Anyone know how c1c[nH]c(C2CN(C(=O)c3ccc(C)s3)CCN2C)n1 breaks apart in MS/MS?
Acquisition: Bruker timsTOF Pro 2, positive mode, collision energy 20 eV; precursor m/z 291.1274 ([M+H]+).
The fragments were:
strong (>30%): 223.0910
medium (5-30%): 291.1287 125.0061
weak (<5%): 97.0768 98.0842
